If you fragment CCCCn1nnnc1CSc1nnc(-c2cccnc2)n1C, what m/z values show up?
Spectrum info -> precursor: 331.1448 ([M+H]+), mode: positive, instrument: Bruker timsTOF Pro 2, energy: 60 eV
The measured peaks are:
105.0453 100
78.0345 65
191.0396 62
119.0611 34
134.0716 10
133.0648 9
193.0532 7
129.0448 6
161.0825 5
132.0557 3
74.0066 3
117.0453 2
CCS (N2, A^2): 181.6
